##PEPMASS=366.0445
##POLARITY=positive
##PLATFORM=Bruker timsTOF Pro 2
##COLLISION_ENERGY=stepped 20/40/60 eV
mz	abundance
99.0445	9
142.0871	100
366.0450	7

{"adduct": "[M+H]+", "formula": "C15H16BrN3O3", "name": "1-{[3-(3-bromophenyl)-1,2,4-oxadiazol-5-yl]methyl}piperidine-3-carboxylic acid", "smiles": "c1(-c2cccc(Br)c2)noc(CN2CCCC(C(=O)O)C2)n1"}
